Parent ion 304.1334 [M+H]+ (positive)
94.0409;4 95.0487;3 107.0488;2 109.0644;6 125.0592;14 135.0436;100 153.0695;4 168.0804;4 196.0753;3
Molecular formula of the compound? C20H17NO2
Major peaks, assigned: 168.0804 C12H10N+, 153.0695 C12H9+, 135.0436 C8H7O2+, 109.0644 C7H9O+, 94.0409 C6H6O+
Are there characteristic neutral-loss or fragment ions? 135.0436 = methylenedioxybenzyl or methoxybenzoyl
What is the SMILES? COc1cccc(C(=O)Nc2cccc(-c3ccccc3)c2)c1
Which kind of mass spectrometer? Orbitrap ID-X
Which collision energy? 45% (normalized)
